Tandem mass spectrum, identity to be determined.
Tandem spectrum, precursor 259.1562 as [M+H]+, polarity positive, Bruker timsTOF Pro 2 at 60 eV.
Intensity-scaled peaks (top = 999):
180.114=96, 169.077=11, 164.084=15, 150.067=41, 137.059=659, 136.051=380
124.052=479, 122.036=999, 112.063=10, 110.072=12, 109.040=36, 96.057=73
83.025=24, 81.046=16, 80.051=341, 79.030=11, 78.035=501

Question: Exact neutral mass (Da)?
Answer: 258.1481
Question: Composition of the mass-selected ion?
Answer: C14H19N4O+
Question: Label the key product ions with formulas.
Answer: 180.114 C9H14N3O+; 137.059 C6H7N3O+; 136.051 C6H6N3O+; 124.052 C5H6N3O+; 122.036 C5H4N3O+; 96.057 C4H6N3+; 80.051 C5H6N+; 78.035 C5H4N+
Question: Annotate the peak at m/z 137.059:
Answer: C6H7N3O+
Question: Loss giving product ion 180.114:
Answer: C5H5N
Question: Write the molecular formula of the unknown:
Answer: C14H18N4O
Question: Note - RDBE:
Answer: 8
Question: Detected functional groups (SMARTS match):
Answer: amide; pyridine; pyrazole
Question: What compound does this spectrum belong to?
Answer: N-[1-methyl-3-(2-methylpropyl)-1H-pyrazol-5-yl]pyridine-2-carboxamide
Question: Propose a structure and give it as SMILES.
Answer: c1ccnc(C(=O)Nc2cc(CC(C)C)nn2C)c1
